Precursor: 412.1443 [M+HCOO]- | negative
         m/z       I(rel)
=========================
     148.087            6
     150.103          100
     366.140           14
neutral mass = 367.1467
candidate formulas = C19H21N5OS (-1.6 ppm), C12H23F5N3O2P (+3.5 ppm), C15H24ClF2N3O3 (-3.6 ppm), C19H18FN5O2 (+4.5 ppm), C10H21F4N5O5 (-4.9 ppm); 74 CHNOPSFCl formulas within 10 ppm
formula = C19H21N5OS
fragments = 366.140 C19H20N5OS-, 150.103 C8H12N3-, 148.087 C8H10N3-
rdbe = 12
smiles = c1cccc(-c2nc(CNC(=O)N3CCC(c4ccn[nH]4)CC3)cs2)c1
instrument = Bruker timsTOF Pro 2
collision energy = 20/40/60 eV combined
ccs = 203.5
